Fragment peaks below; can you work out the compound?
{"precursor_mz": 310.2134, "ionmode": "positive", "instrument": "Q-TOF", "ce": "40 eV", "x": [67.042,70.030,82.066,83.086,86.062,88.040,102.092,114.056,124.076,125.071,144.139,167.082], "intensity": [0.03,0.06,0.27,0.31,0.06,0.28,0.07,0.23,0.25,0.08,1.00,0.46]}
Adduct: [M+H]+
Formula: C16H27N3O3
Smiles: Cc1noc(C)c1CCNC(=O)N1CCOCC1CC(C)C
